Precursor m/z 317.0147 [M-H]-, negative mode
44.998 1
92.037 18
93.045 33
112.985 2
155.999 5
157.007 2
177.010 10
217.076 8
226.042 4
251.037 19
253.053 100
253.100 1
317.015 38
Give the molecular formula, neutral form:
C15H11ClN2O2S
Annotate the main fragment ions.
93.045 C5H5N2-; 92.037 C5H4N2-
Annotated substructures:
sulfonamide; benzene ring; pyridine; aryl chloride
Assigned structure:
O=S(=O)(Nc1cccnc1)c1ccc(Cl)c2ccccc12
Instrument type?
Orbitrap ID-X
CE:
NCE 45
